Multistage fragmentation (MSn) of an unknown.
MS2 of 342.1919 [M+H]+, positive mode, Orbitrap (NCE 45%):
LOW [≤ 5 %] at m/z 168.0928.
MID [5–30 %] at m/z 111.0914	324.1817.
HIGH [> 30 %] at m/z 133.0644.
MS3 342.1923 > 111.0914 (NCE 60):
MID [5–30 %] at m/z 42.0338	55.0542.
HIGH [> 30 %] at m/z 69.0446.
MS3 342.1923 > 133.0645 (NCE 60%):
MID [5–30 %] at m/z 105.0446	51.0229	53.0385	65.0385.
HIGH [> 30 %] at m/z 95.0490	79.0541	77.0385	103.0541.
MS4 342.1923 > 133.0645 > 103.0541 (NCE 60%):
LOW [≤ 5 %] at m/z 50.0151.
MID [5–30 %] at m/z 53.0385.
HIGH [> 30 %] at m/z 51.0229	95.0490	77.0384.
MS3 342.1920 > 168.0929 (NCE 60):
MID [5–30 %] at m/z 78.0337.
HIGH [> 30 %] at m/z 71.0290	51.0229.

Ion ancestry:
C18H24N5O2+ -(C9H15N5O)-> C9H9O+ -(CH2O)-> C8H7+
FORMULA: C18H23N5O2
SMILES: CCc1ccc(C(=O)NCc2nc(OC)nc(N3CCCC3)n2)cc1
